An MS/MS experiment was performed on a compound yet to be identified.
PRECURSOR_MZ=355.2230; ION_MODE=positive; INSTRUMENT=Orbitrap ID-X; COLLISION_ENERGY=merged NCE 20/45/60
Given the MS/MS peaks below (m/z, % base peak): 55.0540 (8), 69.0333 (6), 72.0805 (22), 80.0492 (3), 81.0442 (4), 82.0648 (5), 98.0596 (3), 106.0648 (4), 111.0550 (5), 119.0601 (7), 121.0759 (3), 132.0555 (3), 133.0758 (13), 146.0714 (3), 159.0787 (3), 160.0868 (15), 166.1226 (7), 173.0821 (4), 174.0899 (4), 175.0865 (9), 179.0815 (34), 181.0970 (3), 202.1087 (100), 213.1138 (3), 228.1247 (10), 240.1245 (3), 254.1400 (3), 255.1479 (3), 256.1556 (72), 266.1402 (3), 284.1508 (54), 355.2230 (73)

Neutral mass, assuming [M+H]+: 355.2230 - 1.0073 = 354.2157 Da.
Got 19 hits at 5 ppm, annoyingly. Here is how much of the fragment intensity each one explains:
C11H30N8O3S -1.2 ppm, 47%
C15H31FN2O6 -2.5 ppm, 43%
C19H26N6O -3.1 ppm, 91%
Of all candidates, C19H26N6O explains the product ions best (-3.1 ppm, RDBE 10).
Key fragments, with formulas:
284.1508 C15H18N5O+, loss of pyrrolidine (C4H9N)
256.1556 C14H18N5+, loss of C5H9NO
228.1247 C12H14N5+, loss of C7H13NO
202.1087 C10H12N5+, loss of C9H15NO
160.0868 C9H10N3+, loss of C10H17N3O
133.0758 C8H9N2+, loss of C11H18N4O
72.0805 C4H10N+, loss of C15H17N5O
Taken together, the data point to Cc1cc(C)n(-c2cncc(N3CCC(C(=O)N4CCCC4)CC3)n2)n1 (C19H26N6O).
